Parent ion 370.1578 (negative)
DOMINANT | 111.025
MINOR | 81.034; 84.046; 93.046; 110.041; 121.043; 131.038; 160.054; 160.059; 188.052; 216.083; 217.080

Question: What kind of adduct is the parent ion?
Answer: [M-H]-
Question: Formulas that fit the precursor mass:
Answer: C20H22FN3O3 (+1.5 ppm), C17H23F2N3O4 (-1.6 ppm), C15H31ClFN3S2 (+5.1 ppm); 72 CHNOPSFCl formulas within 10 ppm
Question: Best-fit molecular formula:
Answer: C20H22FN3O3
Question: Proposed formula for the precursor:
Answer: C20H21FN3O3-
Question: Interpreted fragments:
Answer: 188.052 C11H7FNO-, 111.025 C6H4FO-
Question: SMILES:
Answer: CC(=O)N1CCCC(C(=O)NCc2ccc(Oc3cccc(F)c3)nc2)C1
Question: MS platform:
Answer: Bruker timsTOF Pro 2
Question: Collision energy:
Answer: 60 eV
Question: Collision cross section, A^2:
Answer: 197.0
